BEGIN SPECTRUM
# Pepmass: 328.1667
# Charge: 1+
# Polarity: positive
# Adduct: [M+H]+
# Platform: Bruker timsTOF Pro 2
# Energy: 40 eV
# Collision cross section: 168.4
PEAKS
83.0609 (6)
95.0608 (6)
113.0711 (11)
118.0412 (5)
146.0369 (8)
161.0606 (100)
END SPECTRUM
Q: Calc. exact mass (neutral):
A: 327.1583
Q: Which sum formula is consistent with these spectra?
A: C18H21N3O3
Q: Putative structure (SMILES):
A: c1cc(OC)cc2cc(CNC3CCOC3c3ccnn3C)oc12
